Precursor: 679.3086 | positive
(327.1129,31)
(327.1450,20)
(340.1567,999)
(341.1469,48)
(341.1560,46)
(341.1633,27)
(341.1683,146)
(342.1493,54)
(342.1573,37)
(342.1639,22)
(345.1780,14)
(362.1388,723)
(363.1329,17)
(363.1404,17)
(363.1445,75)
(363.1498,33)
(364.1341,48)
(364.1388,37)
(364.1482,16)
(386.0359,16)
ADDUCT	[2M+H]+
FORMULA	C17H25NO4S
FRAGMENTS	340.1567 C17H26NO4S+
INSTRUMENT	Bruker timsTOF Pro 2
COLLISION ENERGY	20 eV
CCS	246.9
